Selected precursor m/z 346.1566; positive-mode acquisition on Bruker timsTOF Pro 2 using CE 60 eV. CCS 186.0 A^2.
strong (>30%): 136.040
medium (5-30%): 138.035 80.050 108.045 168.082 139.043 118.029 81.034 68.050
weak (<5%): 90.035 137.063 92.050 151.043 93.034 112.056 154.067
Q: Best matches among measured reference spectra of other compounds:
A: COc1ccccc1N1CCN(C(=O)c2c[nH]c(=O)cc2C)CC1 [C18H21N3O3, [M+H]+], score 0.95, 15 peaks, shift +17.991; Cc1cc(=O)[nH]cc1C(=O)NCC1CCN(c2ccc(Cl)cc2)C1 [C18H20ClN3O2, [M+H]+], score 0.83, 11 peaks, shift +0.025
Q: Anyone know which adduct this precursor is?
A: [M+H]+
Q: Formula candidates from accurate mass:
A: C18H20FN3O3 (+1.3 ppm), C16H22F3N3S (+1.9 ppm), C15H21F6NO (-9.9 ppm); 59 CHNOPSFCl formulas within 10 ppm
Q: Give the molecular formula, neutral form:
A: C18H20FN3O3
Q: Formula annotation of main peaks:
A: 138.035 C7H5FNO+, 136.040 C7H6NO2+, 80.050 C5H6N+
Q: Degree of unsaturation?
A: 10
Q: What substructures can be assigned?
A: amide, methoxy, aniline nitrogen, benzene ring, pyridine, piperazine, aryl fluoride
Q: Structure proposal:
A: c1(C(=O)N2CCN(c3ccc(F)cc3OC)CC2)c[nH]c(=O)cc1C
